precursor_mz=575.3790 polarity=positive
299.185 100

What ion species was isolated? [2M+Na]+. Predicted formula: C15H24N4O. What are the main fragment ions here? 299.185 C15H24N4NaO+. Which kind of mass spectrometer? Bruker timsTOF Pro 2. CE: 20 eV. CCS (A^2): 243.8.
